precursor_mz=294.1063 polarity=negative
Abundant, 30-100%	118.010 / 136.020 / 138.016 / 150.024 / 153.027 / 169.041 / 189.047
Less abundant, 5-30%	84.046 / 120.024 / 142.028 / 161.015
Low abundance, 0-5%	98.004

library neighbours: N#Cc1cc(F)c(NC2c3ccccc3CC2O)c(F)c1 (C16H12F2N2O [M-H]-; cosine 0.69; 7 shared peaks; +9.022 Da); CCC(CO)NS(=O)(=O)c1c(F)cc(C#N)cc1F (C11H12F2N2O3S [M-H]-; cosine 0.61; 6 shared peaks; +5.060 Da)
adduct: [M-H]-
formula: C14H15F2N3O2
fragments: 189.047 C10H6FN2O-; 169.041 C10H5N2O-; 153.027 C7H3F2N2-; 138.016 C7H2F2N-; 84.046 C4H6NO-
smiles: c1(C#N)cc(F)c(NCC(O)CN2CCCC2=O)c(F)c1
instrument: Bruker timsTOF Pro 2
collision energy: 40 eV
ccs: 166.0
